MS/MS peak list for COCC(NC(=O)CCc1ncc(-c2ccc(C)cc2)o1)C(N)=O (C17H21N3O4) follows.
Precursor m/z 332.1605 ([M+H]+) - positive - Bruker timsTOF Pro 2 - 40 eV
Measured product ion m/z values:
172.0766 | 100 = C11H10NO+; 117.0705 | 54; 214.0874 | 40 = C13H12NO2+; 131.0863 | 7; 186.0919 | 5 = C12H12NO+
Collision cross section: 182.4
